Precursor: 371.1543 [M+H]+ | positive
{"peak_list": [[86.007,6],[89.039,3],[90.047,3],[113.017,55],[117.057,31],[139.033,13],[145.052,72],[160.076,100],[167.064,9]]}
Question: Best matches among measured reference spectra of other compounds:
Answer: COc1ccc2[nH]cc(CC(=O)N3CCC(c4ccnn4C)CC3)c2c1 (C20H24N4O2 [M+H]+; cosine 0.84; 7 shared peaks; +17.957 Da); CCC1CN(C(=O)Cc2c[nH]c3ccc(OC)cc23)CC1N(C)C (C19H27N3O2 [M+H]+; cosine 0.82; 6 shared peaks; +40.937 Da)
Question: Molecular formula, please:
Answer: C19H22N4O2S
Question: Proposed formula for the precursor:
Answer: C19H23N4O2S+
Question: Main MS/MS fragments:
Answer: 160.076 C10H10NO+, 117.057 C8H7N+, 113.017 C4H5N2S+
Question: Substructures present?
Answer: amide; methoxy; benzene ring; indole; piperidine; thiazole
Question: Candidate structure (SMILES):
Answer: COc1ccc2[nH]cc(CC(=O)NC3CCN(c4nccs4)CC3)c2c1
Question: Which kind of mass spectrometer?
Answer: Bruker timsTOF Pro 2
Question: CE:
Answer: 60 eV
Question: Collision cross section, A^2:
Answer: 177.1
